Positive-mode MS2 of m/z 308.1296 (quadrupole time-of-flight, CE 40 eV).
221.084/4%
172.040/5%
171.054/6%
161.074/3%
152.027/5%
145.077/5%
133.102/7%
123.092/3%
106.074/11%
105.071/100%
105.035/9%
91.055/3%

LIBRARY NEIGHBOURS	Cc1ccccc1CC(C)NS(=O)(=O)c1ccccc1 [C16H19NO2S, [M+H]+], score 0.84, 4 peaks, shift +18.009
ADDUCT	[M+Na]+
CANDIDATE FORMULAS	C7H23N7OS2 (-0.6 ppm), C12H17F2N5O (+0.9 ppm), C14H23NO3S (+1.8 ppm), C8H24N5O2PS (+5.4 ppm); 18 CHNOPSFCl formulas within 10 ppm
FORMULA	C14H23NO3S
FRAGMENTS	221.084 C10H16NNaOS+; 133.102 C10H13+; 105.071 C8H9+; 91.055 C7H7+
DIAGNOSTIC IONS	91.055 = benzyl/tropylium
SMILES	CCC(NS(=O)(=O)CC(C)OC)c1ccc(C)cc1
